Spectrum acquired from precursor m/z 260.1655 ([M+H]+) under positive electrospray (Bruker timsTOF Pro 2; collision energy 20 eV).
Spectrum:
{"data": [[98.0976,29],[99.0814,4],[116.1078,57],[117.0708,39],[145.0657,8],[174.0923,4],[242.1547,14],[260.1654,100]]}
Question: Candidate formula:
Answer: C16H21NO2
Question: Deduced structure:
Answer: CC1(CO)CCCN1C(=O)C1Cc2ccccc2C1
Question: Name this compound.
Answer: [1-(2,3-dihydro-1H-indene-2-carbonyl)-2-methylpyrrolidin-2-yl]methanol
